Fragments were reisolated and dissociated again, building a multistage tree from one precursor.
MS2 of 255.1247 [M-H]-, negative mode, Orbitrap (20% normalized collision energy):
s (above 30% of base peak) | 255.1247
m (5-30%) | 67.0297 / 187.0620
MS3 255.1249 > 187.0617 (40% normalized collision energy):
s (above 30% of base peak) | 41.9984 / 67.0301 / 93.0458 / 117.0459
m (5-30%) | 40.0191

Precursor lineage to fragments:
C14H15N4O- -(C5H8)-> C9H7N4O-
1. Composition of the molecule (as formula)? C14H16N4O
2. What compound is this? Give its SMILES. O=C(Nc1ccncc1)c1ccnn1C1CCCC1
